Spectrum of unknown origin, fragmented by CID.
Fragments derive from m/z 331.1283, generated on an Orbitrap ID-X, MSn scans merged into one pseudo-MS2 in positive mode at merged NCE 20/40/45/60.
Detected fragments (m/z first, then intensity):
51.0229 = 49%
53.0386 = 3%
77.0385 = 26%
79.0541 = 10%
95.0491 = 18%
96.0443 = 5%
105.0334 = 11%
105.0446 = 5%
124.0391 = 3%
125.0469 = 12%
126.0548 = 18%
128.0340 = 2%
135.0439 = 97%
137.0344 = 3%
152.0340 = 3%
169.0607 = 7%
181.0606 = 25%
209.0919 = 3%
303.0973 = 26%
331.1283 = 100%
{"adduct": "[M+H]+", "formula": "C17H18N2O5", "smiles": "CCOc1cn(C)c(C(=O)NCc2ccc3c(c2)OCO3)cc1=O"}
